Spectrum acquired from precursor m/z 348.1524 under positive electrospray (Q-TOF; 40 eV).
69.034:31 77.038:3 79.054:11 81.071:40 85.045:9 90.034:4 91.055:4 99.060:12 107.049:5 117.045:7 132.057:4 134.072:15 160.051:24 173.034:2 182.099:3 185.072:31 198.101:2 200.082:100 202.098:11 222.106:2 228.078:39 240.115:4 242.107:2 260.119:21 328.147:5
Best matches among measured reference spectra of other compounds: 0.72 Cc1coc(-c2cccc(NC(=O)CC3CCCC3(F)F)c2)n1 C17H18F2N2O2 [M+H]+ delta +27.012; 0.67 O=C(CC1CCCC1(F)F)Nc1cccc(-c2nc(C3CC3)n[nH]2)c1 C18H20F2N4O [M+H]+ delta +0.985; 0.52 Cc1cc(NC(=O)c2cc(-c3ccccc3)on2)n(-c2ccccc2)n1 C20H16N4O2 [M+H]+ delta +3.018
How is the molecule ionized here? [M+H]+
Neutral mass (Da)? 347.1445
Elemental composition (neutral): C18H19F2N3O2
What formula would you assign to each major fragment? 228.078 C12H10N3O2+; 200.082 C11H10N3O+; 81.071 C6H9+
Structure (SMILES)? O=C(CC1CCCC1(F)F)Nc1cccc(-c2noc(C3CC3)n2)c1
